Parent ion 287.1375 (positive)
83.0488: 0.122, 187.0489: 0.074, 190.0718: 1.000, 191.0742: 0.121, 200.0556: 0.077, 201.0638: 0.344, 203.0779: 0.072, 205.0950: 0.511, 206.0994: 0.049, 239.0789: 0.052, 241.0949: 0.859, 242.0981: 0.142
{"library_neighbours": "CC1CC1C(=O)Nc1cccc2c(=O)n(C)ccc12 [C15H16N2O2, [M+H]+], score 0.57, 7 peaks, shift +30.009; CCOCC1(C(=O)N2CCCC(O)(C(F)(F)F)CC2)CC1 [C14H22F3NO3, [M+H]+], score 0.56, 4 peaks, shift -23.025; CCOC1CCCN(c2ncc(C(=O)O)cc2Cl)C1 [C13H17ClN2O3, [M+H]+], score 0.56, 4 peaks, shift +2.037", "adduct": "[M+H]+", "formula": "C14H17F3N2O", "fragments": "241.0949 C12H12F3N2+; 205.0950 C9H12F3N2+; 190.0718 C8H9F3N2+", "name": "N-[2-(dimethylamino)-5-(trifluoromethyl)phenyl]cyclobutanecarboxamide", "smiles": "C1CC(C(=O)Nc2cc(C(F)(F)F)ccc2N(C)C)C1", "instrument": "Bruker timsTOF Pro 2", "collision_energy": "40 eV", "ccs": "164.2"}
